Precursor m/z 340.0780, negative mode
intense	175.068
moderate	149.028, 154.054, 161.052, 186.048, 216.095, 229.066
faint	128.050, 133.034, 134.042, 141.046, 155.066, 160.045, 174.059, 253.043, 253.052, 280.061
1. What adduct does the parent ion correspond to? [M-H]-
2. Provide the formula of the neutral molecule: C14H16FN3O4S
3. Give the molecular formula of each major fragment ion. 161.052 C9H6FN2-, 154.054 C4H12NO3S-
4. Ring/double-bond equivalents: 8
5. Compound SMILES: COC(=O)C(C)(C)NS(=O)(=O)c1ccc(-n2cccn2)c(F)c1
6. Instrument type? Bruker timsTOF Pro 2
7. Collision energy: 40 eV
8. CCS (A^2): 175.2
